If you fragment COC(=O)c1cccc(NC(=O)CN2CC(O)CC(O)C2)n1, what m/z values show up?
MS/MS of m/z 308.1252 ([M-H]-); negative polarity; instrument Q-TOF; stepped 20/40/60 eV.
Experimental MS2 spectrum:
low (up to 5%): 92.038. mid (5 to 30%): 91.030 [C5H3N2-] 93.046 [C5H5N2-]. high (over 30%): 151.051 [C7H7N2O2-] 308.126 [C14H18N3O5-].
Ion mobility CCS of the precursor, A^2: 175.3
